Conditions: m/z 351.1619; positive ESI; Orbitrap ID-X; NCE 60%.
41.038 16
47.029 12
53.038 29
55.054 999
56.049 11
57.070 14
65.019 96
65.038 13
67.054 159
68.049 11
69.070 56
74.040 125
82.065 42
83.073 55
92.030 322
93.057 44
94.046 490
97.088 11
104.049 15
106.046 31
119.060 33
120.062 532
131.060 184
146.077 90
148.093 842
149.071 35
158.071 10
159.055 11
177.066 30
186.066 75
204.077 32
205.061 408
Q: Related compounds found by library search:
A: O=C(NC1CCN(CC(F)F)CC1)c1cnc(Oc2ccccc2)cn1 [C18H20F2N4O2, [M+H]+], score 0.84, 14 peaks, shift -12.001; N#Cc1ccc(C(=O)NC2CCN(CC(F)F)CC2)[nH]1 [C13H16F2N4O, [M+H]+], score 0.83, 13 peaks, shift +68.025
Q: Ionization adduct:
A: [M+H]+
Q: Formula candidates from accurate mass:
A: C14H24ClF5N2 (-0.6 ppm), C13H25F3O7 (-1.8 ppm), C17H20F2N4O2 (-2.3 ppm), C23H18N4 (+4.2 ppm), C15H19F5N4 (+4.7 ppm); 33 CHNOPSFCl formulas within 5 ppm
Q: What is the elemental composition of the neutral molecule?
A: C17H20F2N4O2
Q: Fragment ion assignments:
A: 148.093 C7H12F2N+; 131.060 C8H7N2+; 120.062 C5H8F2N+; 94.046 C3H6F2N+; 92.030 C3H4F2N+; 74.040 C3H5FN+; 67.054 C5H7+; 55.054 C4H7+
Q: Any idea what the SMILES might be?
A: Cc1cc(-c2nc(C(=O)NC3CCN(CC(F)F)CC3)co2)ccn1
